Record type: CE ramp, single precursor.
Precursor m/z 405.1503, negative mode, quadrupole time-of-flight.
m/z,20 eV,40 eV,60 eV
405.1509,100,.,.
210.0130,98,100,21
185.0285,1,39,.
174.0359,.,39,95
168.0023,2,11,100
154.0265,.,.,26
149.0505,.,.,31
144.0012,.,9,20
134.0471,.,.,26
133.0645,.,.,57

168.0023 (C8H4ClFN-) becomes the base peak at high energy, while 405.1509 (C20H23ClFN4O2-) holds that role at low energy.
- What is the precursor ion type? [M-H]-
- Fragment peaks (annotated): 210.0130 C10H6ClFNO-, 185.0285 C8H7ClFN2-, 174.0359 C10H5FNO-, 168.0023 C8H4ClFN-, 149.0505 C8H6FN2-, 144.0012 C6H4ClFN-
- Neutral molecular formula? C20H24ClFN4O2
- Structure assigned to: N-[1-(4-chloro-3-fluorophenyl)-5-oxopyrrolidin-3-yl]-2-[3,5-dimethyl-1-(propan-2-yl)-1H-pyrazol-4-yl]acetamide
- Tentative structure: Cc1nn(C(C)C)c(C)c1CC(=O)NC1CC(=O)N(c2ccc(Cl)c(F)c2)C1
